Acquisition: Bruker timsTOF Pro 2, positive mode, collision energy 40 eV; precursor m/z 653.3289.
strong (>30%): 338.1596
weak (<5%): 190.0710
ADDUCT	[2M+Na]+
FORMULA	C16H21N5O2
FRAGMENTS	338.1596 C16H21N5NaO2+
SMILES	COCC(C)(NC(=O)c1nc2n(n1)CCCN2)c1ccccc1
